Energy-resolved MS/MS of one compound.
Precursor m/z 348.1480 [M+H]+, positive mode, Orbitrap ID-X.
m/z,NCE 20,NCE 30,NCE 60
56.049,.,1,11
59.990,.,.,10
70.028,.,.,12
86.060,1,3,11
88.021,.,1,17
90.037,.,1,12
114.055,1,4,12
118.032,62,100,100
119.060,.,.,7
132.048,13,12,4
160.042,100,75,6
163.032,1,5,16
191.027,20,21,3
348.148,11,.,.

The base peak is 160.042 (C6H10NO2S+) when the collision energy is low and 118.032 (C4H8NOS+) when it is high.
1. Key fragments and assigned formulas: 160.042 C6H10NO2S+, 132.048 C5H10NOS+, 118.032 C4H8NOS+, 114.055 C5H8NO2+, 90.037 C3H8NS+, 88.021 C3H6NS+, 86.060 C4H8NO+, 70.028 C3H4NO+
2. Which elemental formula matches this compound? C16H21N5O2S
3. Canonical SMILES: CC(C)c1ccc(-n2nnnc2SCC(=O)N2CCOCC2)cc1
